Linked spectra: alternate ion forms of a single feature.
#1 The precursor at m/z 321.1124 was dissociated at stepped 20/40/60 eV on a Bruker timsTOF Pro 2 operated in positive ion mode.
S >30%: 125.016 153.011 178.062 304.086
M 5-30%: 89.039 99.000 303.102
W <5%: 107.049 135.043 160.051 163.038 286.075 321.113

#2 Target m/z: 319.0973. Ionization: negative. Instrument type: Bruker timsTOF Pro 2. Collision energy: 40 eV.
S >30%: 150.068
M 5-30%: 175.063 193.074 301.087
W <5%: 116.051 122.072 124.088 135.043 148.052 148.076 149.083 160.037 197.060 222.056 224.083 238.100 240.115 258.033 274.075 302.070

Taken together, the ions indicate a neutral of 320.1051 from 321.1124 as [M+H]+, 320.1046 from 319.0973 as [M-H]-.
What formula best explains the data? C15H17ClN4O2. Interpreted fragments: from the [M+H]+ precursor, 304.086 C15H15ClN3O2+, 303.102 C15H16ClN4O+, 178.062 C8H8N3O2+, 153.011 C8H6ClO+, 125.016 C7H6Cl+. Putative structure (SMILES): CC(C)c1n[nH]c(C(N)=O)c1NC(=O)c1ccc(C)cc1Cl.
